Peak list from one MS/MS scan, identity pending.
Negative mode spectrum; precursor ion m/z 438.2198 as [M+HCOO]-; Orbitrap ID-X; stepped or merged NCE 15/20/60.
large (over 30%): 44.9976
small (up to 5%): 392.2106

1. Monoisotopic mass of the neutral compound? 393.2216
2. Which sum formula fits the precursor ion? C25H29FN3O3-
3. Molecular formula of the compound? C24H28FN3O
4. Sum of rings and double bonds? 12
5. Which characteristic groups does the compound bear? amide, tertiary amine, benzene ring, indole, piperidine, aryl fluoride
6. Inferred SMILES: CC(NC(=O)C1CCN(Cc2cn(C)c3ccccc23)CC1)c1ccc(F)cc1
